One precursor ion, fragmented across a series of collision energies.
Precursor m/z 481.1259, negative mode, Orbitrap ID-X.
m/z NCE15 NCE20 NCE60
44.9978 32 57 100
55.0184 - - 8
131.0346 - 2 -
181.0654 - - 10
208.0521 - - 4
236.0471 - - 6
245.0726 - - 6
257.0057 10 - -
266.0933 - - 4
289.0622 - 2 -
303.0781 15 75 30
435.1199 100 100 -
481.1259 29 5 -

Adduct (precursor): [M+HCOO]-. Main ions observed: 435.1199 C22H24ClO7-; 303.0781 C17H16ClO3-. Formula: C22H25ClO7. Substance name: Ertugliflozin. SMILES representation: CCOc1ccc(Cc2cc(C34OCC(CO)(O3)C(O)C(O)C4O)ccc2Cl)cc1.
